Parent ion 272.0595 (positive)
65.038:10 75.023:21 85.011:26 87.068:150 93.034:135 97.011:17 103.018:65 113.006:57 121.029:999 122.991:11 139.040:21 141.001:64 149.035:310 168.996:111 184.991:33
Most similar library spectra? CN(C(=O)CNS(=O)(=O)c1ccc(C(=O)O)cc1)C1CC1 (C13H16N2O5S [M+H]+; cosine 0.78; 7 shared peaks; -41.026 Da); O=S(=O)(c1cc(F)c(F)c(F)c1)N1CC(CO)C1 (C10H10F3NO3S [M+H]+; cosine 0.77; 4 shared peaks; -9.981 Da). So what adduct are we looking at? [M+H]+. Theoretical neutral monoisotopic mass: 271.0514. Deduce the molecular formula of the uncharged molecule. C11H13NO5S. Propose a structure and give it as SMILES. CN(C)C(=O)CS(=O)(=O)c1ccc(C(=O)O)cc1. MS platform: Bruker timsTOF Pro 2. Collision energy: 40 eV.
